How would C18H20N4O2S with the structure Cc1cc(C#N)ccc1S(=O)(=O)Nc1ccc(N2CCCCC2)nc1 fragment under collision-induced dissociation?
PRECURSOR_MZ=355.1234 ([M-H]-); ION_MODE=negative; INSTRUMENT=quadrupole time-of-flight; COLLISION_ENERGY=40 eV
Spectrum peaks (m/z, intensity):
Dominant: 291.162 355.124 222.092. Intermediate: 247.099 162.001 248.107 176.119 132.045 289.147. Minor: 180.012 264.150 261.115 131.037 221.091 235.101 175.111.
Ion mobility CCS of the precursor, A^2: 189.0
